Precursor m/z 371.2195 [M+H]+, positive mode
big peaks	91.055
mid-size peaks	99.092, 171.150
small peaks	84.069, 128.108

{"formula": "C19H26N6O2", "fragments": "171.150 C9H19N2O+, 99.092 C5H11N2+, 91.055 C7H7+", "smiles": "O=C(Nc1cn(Cc2ccccc2)nn1)N1CCN(CC2CCOC2)CC1", "instrument": "Bruker timsTOF Pro 2", "collision_energy": "60 eV", "ccs": "191.3"}
